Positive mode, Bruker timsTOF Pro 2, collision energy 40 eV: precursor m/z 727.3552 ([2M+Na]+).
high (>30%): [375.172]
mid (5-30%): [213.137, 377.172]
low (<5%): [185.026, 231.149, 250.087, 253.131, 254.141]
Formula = C18H28N2O3S
Smiles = Cc1ccn(C(=O)CS(=O)(=O)CC(C)C)c(=NC2CCCCC2)c1
